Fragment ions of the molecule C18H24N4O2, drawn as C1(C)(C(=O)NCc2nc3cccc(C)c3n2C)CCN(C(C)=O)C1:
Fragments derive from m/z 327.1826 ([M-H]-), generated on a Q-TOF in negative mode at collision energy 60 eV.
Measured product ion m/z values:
m/z (Th)|Intensity
96.046|4
116.050|40
130.053|7
131.061|25
143.061|14
145.077|100
158.072|8
242.130|3
